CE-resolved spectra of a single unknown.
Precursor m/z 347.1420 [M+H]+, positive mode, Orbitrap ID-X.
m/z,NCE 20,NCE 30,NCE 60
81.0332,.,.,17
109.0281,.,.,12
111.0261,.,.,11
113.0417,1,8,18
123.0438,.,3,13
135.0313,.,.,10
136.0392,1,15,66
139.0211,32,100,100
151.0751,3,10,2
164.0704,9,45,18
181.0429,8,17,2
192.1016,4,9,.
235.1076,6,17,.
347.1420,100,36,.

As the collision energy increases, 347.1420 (C18H23N2O3S+) gives way to 139.0211 (C7H7OS+) as the dominant ion.
fragments	235.1076 C12H15N2O3+, 181.0429 C8H9N2OS+, 164.0704 C9H10NO2+, 139.0211 C7H7OS+, 113.0417 C6H9S+, 111.0261 C6H7S+
formula	C18H22N2O3S
smiles	CCOc1ccc(C=NNC(=O)c2csc(C)c2C)c(OCC)c1
